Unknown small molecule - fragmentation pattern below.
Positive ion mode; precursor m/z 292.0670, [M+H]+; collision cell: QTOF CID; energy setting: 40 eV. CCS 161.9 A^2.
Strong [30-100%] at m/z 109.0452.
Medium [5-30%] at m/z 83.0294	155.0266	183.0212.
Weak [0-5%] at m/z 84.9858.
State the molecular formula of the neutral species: C12H10FN5OS
What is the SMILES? Cc1nn2c(SCc3cccc(F)c3)nnc2nc1O
